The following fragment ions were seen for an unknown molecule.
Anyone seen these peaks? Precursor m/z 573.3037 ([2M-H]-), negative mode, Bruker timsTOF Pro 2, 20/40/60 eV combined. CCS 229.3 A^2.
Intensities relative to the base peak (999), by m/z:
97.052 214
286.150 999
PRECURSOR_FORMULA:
C24H37F4N10O2-
Which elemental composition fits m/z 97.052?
C3H5N4-
What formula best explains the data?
C12H19F2N5O
How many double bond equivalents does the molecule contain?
5
Q: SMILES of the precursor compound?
Cn1nncc1NC(=O)NCCC1CCC(F)(F)CC1
